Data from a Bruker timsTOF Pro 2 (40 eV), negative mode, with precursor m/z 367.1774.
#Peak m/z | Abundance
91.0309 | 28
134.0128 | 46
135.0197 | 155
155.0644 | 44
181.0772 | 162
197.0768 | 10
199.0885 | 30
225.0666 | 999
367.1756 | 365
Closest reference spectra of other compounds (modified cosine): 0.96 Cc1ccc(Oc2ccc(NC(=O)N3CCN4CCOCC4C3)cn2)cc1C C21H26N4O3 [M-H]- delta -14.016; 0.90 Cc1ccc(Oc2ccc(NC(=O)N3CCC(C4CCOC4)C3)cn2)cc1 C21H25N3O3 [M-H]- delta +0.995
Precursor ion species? [M-H]-
What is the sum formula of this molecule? C20H24N4O3
List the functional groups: tertiary amine, urea, benzene ring, pyridine, piperazine, morpholine
Identity: N-[6-(4-methylphenoxy)pyridin-3-yl]-octahydropyrazino[2,1-c][1,4]oxazine-8-carboxamide
Connectivity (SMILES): Cc1ccc(Oc2ccc(NC(=O)N3CCN4CCOCC4C3)cn2)cc1
